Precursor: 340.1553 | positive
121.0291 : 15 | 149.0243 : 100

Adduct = [M+H]+
Formula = C20H21NO4
Groups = amide, alcohol, benzene ring, piperidine
Smiles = O=C(c1ccc2c(c1)OCO2)N1CCC(c2ccccc2CO)CC1
Instrument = Bruker timsTOF Pro 2
Collision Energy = 40 eV
Ccs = 184.6
